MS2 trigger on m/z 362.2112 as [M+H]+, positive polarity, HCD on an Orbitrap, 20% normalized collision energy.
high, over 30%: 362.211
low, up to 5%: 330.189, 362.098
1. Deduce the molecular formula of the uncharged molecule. C24H27NO2
2. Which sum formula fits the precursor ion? C24H28NO2+
